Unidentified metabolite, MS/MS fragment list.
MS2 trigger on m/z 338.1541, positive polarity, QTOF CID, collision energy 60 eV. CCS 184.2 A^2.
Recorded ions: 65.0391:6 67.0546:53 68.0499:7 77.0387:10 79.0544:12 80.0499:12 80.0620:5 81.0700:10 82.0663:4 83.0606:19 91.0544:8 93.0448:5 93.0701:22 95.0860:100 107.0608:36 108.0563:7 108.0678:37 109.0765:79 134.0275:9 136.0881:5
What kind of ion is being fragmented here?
[M+H]+
Which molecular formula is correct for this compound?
C16H23N3O3S
Annotated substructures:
amide; pyrazole
Structure, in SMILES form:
n1(C)cc(C2CS(=O)(=O)CCN2C(=O)CC2=CCCCC2)cn1
